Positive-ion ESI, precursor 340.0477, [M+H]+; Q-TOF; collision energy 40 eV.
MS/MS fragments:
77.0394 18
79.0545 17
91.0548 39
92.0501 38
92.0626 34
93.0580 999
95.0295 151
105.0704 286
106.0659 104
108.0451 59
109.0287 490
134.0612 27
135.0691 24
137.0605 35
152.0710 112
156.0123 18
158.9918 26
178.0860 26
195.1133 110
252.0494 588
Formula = C15H14FNO3S2
Smiles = S(=O)(=O)(c1ccc(F)cc1)c1ccc(NC(=O)CSC)cc1
